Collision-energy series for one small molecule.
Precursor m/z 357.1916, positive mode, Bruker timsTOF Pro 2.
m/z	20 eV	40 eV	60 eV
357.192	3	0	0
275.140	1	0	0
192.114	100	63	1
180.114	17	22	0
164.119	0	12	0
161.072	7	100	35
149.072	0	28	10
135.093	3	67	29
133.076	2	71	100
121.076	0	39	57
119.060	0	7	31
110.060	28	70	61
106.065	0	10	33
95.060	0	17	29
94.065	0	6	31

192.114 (C10H14N3O+) dominates at low energy and 133.076 (C8H9N2+) at high energy.
1. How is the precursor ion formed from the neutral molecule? [M+H]+
2. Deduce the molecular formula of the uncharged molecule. C19H24N4O3
3. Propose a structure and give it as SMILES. C(Oc1ccc(C)cc1)C(=O)NCC1CC(=O)N(C)C1c1cnn(C)c1
4. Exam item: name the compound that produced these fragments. N-{[(2R,3S)-1-methyl-2-(1-methyl-1H-pyrazol-4-yl)-5-oxopyrrolidin-3-yl]methyl}-2-(4-methylphenoxy)acetamide
